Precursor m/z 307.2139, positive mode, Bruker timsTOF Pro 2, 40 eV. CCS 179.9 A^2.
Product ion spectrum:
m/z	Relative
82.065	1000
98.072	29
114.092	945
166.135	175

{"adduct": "[M+H]+", "formula": "C16H26N4O2", "smiles": "COC1CC(C(=O)Nc2cc(C3CCCC3)nn2C)N(C)C1"}
